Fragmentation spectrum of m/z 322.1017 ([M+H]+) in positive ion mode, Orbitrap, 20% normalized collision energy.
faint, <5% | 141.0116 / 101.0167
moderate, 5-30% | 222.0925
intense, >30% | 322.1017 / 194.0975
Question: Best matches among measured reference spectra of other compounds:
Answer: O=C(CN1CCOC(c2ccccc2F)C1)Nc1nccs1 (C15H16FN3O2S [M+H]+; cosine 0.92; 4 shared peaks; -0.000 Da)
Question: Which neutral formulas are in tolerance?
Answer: C14H18ClF2NO3 (+0.3 ppm), C15H16FN3O2S (-0.9 ppm), C17H20ClNOS (-3.1 ppm), C10H11N9O4 (+3.2 ppm), C9H22Cl2FN5S (-4.0 ppm); 30 CHNOPSFCl formulas within 5 ppm
Question: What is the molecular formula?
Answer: C15H16FN3O2S
Question: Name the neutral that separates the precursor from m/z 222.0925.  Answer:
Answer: C3H4N2S
Question: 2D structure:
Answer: O=C(CN1CCOC(c2cccc(F)c2)C1)Nc1nccs1
